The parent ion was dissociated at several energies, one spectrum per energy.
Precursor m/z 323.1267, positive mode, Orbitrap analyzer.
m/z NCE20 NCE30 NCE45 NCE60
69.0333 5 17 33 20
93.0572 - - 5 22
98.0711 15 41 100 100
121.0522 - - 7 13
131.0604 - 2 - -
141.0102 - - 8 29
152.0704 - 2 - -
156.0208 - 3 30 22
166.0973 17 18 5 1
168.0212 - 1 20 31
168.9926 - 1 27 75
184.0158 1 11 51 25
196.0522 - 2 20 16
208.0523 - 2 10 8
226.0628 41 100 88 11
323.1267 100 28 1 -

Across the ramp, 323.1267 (C15H20ClN4O2+) is the base peak at the low end and 98.0711 (C4H8N3+) at the high end.
adduct: [M+H]+
formula: C15H19ClN4O2
smiles: COc1ccc(Cl)cc1NC(=O)C(C)Cn1nc(C)nc1C
